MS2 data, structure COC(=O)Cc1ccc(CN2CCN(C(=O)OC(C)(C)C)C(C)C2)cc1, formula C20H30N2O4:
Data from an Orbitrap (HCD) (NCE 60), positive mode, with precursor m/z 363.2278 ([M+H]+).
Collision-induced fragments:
57.070:34[C4H9+] 91.054:35[C7H7+] 104.062:6[C8H8+] 117.070:8[C9H9+] 119.085:6[C9H11+] 121.064:80[C8H9O+] 131.049:32[C9H7O+] 163.075:100[C10H11O2+]
